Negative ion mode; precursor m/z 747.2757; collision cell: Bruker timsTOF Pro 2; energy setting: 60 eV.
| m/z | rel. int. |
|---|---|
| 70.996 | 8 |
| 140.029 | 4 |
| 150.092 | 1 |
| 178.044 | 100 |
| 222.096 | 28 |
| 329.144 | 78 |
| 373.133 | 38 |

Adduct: [2M-H]-
Formula: C18H22N4O3S
Groups: carboxylic acid, amide, pyrrolidine, pyrazole, thiazole
Smiles: O=C(c1sc(-c2cnn(C)c2)nc1C)N1C(C(=O)O)CC2CCCCC21
